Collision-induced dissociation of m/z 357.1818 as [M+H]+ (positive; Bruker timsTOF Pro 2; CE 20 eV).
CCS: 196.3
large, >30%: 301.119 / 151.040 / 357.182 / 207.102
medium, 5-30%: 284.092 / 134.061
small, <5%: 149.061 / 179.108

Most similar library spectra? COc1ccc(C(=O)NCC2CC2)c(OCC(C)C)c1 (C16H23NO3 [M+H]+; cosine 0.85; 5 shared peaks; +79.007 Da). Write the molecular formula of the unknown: C20H24N2O4. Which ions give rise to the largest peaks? 301.119 C16H17N2O4+, 284.092 C16H14NO4+, 207.102 C12H15O3+, 151.040 C8H7O3+, 134.061 C8H8NO+. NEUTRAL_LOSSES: C4H8 (butene) to 301.119. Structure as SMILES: COc1ccc(C(=O)NCc2ccc(C(N)=O)cc2)c(OCC(C)C)c1. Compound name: N-[(4-carbamoylphenyl)methyl]-4-methoxy-2-(2-methylpropoxy)benzamide.
